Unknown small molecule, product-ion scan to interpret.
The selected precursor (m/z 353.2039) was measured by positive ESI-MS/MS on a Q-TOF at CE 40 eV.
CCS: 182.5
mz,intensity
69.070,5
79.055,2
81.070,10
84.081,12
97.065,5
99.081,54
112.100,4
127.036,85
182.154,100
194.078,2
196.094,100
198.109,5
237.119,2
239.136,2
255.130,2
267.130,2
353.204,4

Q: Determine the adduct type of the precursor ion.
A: [M+H]+
Q: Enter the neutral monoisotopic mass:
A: 352.1962
Q: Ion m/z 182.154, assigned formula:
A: C11H20NO+
Q: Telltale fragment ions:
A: 84.081 = tetrahydropyridinium (piperidine type)
Q: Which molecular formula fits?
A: C19H26F2N2O2
Q: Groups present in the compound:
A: lactam; tertiary amine; benzene ring; aryl fluoride
Q: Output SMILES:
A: CN(CC1CCOCC1)C1CCCN(Cc2ccc(F)cc2F)C1=O
